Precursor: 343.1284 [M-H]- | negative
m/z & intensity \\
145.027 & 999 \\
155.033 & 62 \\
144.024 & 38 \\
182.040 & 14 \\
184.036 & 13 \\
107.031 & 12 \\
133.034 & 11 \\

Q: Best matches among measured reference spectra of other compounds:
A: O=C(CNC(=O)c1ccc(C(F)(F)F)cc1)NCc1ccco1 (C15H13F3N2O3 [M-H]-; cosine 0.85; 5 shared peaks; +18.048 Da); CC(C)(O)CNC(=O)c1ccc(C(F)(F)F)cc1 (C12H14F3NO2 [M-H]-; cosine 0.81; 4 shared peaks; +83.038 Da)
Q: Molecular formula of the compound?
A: C16H19F3N2O3
Q: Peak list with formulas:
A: 145.027 C7H4F3-
Q: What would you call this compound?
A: N-[2-(oxolan-2-yl)ethyl]-2-{[4-(trifluoromethyl)phenyl]formamido}acetamide
Q: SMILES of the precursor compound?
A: O=C(CNC(=O)c1ccc(C(F)(F)F)cc1)NCCC1CCCO1
Q: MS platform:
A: Bruker timsTOF Pro 2
Q: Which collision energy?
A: 60 eV
Q: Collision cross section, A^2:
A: 177.0
